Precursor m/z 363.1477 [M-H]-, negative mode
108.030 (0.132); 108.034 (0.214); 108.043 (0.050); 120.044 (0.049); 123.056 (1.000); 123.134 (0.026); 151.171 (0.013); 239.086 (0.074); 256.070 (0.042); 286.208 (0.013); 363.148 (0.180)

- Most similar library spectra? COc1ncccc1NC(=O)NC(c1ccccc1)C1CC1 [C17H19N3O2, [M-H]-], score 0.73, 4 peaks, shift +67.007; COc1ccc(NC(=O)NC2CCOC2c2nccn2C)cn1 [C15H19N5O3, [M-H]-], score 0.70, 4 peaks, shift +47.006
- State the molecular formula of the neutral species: C20H20N4O3
- Putative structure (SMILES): COc1ccc(NC(=O)NCc2ccc(OCc3cccnc3)cc2)cn1
- Which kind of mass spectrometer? Bruker timsTOF Pro 2
- Which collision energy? 20 eV
- CCS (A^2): 206.6
